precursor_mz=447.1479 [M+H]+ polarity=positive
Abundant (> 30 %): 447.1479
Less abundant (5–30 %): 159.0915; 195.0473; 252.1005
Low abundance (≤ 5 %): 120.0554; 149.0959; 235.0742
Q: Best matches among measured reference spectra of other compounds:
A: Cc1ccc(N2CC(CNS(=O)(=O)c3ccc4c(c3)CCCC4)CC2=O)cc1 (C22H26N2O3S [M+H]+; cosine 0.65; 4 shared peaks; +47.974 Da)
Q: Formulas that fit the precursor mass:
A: C19H23ClN8OS (+0.5 ppm), C24H22N4O3S (-1.4 ppm), C19H17F3N8O2 (-4.6 ppm); 136 CHNOPSFCl formulas within 5 ppm
Q: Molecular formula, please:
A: C24H22N4O3S
Q: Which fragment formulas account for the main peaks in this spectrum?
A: 195.0473 C10H11O2S+; 120.0554 C6H6N3+
Q: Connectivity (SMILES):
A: O=S(=O)(Nc1ccccc1Cc1nc(-c2cccnc2)no1)c1ccc2c(c1)CCCC2
Q: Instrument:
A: Orbitrap ID-X
Q: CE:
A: NCE 20%
